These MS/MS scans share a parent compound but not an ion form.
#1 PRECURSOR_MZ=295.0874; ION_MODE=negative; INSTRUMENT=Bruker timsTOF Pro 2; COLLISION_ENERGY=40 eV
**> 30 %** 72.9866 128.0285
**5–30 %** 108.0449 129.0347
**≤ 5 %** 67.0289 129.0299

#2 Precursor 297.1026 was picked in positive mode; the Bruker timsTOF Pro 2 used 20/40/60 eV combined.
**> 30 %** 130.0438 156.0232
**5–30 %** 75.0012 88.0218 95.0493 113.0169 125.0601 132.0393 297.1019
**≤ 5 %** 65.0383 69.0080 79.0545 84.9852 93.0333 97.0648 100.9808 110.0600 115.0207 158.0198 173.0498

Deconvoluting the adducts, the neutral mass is 296.0947 from 295.0874 as [M-H]-; 296.0953 from 297.1026 as [M+H]+.
Which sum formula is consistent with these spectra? C12H16N4O3S. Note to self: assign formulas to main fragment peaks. from the [M-H]- precursor, 128.0285 C4H6N3S-; 108.0449 C6H6NO-; 67.0289 C3H3N2-. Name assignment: 3-(5-ethyl-1,3,4-thiadiazol-2-yl)-1-[1-(furan-2-yl)-2-methoxyethyl]urea. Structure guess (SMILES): CCc1nnc(NC(=O)NC(COC)c2ccco2)s1.
